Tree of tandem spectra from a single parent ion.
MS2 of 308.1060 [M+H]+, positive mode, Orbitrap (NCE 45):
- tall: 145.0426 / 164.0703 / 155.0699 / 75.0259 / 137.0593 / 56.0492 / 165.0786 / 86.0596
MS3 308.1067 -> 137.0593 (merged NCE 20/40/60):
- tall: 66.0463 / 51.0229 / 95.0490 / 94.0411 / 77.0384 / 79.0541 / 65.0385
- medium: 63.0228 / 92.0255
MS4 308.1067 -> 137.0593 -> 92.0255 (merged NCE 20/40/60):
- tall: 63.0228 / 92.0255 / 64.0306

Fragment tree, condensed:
C14H18N3O3S+ -(C6H9N3OS)-> C8H9O2+ -(C2H5O)-> C6H4O+
1. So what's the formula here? C14H17N3O3S
2. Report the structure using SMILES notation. COc1ccc(C=NNC2=NC(=O)C(C)(C)S2)cc1OC
